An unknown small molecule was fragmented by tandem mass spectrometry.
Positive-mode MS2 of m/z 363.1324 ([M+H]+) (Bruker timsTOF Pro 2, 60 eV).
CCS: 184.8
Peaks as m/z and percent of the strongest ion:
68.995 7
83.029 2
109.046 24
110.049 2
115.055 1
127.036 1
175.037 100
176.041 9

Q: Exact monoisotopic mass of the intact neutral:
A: 362.1242
Q: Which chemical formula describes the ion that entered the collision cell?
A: C19H18F3N2O2+
Q: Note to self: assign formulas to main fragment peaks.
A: 175.037 C8H6F3O+, 68.995 CF3+
Q: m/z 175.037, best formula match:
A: C8H6F3O+
Q: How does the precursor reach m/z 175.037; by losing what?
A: C11H12N2O
Q: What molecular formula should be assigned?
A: C19H17F3N2O2
Q: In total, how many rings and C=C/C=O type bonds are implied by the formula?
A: 11
Q: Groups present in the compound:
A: urea, benzene ring, trifluoromethyl, alkyne
Q: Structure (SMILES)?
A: CN(Cc1ccc(OC(F)(F)F)cc1)C(=O)NCC#Cc1ccccc1
